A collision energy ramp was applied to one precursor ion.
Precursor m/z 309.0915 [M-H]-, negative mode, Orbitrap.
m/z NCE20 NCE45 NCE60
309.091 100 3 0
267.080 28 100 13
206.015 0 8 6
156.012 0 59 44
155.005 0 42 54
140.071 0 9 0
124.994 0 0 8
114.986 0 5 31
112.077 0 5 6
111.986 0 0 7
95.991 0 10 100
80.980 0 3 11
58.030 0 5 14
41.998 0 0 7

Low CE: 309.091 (C14H17N2O4S-) most intense. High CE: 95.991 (C4H2NS-) most intense.
- For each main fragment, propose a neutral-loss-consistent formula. 267.080 C12H15N2O3S-; 156.012 C6H6NO2S-; 155.005 C6H5NO2S-; 95.991 C4H2NS-; 80.980 C4HS-; 58.030 C2H4NO-
- Give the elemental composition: C14H18N2O4S
- SMILES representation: COC(=O)c1csc(NC(=O)C2(C)CCN(C(C)=O)C2)c1
